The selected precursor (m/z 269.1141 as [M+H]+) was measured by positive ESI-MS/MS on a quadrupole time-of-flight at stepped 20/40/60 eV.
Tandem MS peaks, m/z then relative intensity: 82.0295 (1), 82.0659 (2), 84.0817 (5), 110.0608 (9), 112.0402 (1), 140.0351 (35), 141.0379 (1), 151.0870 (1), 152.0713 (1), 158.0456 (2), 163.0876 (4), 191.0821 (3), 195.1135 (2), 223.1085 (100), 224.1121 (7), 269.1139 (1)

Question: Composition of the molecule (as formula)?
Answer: C12H16N2O5
Question: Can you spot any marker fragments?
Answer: 84.0817 = tetrahydropyridinium (piperidine type)
Question: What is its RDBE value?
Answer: 6
Question: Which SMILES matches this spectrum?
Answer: COCc1cc(C(=O)N2CCCCC2C(=O)O)no1
